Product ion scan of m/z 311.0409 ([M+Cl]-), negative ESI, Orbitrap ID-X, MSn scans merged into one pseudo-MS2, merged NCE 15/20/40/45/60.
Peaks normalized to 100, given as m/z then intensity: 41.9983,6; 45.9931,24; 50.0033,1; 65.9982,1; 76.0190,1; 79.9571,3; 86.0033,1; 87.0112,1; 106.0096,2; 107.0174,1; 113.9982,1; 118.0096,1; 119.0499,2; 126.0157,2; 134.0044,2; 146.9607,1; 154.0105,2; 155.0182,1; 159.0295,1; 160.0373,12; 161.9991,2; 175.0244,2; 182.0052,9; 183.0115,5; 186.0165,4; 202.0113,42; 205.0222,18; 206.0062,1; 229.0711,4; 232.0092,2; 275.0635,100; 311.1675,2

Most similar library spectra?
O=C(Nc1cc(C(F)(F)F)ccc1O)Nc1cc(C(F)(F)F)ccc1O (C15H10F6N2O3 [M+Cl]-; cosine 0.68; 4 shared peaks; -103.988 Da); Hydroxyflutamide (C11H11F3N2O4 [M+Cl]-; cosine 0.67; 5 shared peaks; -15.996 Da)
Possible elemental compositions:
C16H14ClFO (-0.8 ppm), C11H11F3N2O3 (-2.5 ppm), C7H17ClN2O7 (-3.4 ppm); 22 CHNOPSFCl formulas within 5 ppm
Elemental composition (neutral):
C11H11F3N2O3
NEUTRAL_LOSSES:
ClH (hydrogen chloride) to 275.0635
Annotated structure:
CC(C)C(=O)Nc1ccc([N+](=O)[O-])c(C(F)(F)F)c1
Common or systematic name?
flutamide
